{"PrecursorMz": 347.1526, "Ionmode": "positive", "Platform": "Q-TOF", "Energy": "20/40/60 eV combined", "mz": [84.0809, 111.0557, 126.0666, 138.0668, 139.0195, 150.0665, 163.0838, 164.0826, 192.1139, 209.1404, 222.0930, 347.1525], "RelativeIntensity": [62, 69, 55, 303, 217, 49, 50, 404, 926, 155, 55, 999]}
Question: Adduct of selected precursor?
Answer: [M+H]+
Question: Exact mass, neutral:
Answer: 346.1441
Question: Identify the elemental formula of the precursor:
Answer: C17H20FN4O3+
Question: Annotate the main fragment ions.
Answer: 139.0195 C7H4FO2+; 111.0557 C5H7N2O+; 84.0809 C5H10N+
Question: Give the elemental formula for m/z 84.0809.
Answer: C5H10N+
Question: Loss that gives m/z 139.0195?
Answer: C10H16N4O
Question: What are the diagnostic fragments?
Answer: 84.0809 = tetrahydropyridinium (piperidine type)
Question: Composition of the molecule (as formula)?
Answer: C17H19FN4O3
Question: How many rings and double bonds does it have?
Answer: 10
Question: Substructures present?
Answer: amide; phenol; aniline nitrogen; benzene ring; piperidine; aryl fluoride
Question: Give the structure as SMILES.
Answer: Cn1ccnc(N2CCCC(NC(=O)c3c(O)cccc3F)C2)c1=O
Question: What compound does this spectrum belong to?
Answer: 2-fluoro-6-hydroxy-N-[1-(4-methyl-3-oxo-3,4-dihydropyrazin-2-yl)piperidin-3-yl]benzamide
